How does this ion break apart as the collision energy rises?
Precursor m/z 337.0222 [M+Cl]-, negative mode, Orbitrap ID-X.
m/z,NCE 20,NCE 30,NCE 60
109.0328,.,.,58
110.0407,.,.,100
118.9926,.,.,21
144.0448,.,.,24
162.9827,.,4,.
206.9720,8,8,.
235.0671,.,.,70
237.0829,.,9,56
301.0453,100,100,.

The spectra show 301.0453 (C15H10FN2O2S-) as the strongest signal at low energy, with 110.0407 (C6H5FN-) taking its place at high energy.
Main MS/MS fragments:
301.0453 C15H10FN2O2S-, 110.0407 C6H5FN-
Which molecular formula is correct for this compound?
C15H11FN2O2S
What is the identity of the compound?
N-(3-fluorophenyl)quinoline-6-sulfonamide
Enter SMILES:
O=S(=O)(Nc1cccc(F)c1)c1ccc2ncccc2c1
